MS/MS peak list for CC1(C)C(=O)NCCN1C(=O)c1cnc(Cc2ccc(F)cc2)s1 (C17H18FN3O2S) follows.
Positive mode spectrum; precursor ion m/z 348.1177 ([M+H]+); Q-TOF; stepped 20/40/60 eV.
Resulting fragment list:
strong (>30%): 348.118 [C17H19FN3O2S+]
medium (5-30%): 98.006 [C4H4NS+] 109.045 [C7H6F+] 127.087 [C6H11N2O+] 192.029 [C10H7FNS+] 194.043 [C10H9FNS+] 220.023 [C11H7FNOS+]
weak (<5%): 263.065 [C13H12FN2OS+]
CCS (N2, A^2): 188.5
